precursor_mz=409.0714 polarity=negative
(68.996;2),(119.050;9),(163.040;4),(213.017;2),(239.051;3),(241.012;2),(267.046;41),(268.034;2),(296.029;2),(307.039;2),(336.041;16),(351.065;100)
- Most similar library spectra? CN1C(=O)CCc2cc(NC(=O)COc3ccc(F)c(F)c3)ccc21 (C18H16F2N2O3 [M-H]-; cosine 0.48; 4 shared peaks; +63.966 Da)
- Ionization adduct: [M-H]-
- Candidate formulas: C11H8F6N10O (0.0 ppm), C21H18F4S2 (+0.2 ppm), C19H15FN6S2 (+0.8 ppm), C20H14F4O5 (+2.3 ppm), C12H19ClN6O6S (+2.8 ppm); 123 CHNOPSFCl formulas within 5 ppm
- Empirical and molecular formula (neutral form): C20H14F4O5
- Product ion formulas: 351.065 C18H11F4O3-, 336.041 C17H8F4O3-, 267.046 C16H8FO3-
- SMILES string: CCc1cc2c(=O)c(-c3ccc(F)cc3)c(C(F)(F)F)oc2cc1OCC(=O)O
- MS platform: Orbitrap ID-X, MSn scans merged into one pseudo-MS2
- Energy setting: NCE 15/20/40/60 merged
